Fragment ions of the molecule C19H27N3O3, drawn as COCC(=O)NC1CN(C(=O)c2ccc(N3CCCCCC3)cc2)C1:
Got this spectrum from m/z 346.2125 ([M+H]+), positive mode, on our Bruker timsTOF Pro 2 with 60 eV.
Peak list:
91.055 (11), 92.050 (8, C6H6N+), 104.050 (7, C7H6N+), 105.058 (7, C7H7N+), 106.065 (8, C7H8N+), 117.058 (9, C8H7N+), 118.065 (21, C8H8N+), 119.073 (8, C8H9N+), 120.081 (10, C8H10N+), 130.065 (6, C9H8N+), 131.073 (7, C9H9N+), 132.081 (15, C9H10N+), 144.081 (9, C10H10N+), 145.089 (5, C10H11N+), 146.097 (9, C10H12N+), 158.097 (5, C11H12N+), 159.104 (8, C11H13N+), 172.112 (6, C12H14N+), 174.128 (28, C12H16N+), 202.123 (100, C13H16NO+)
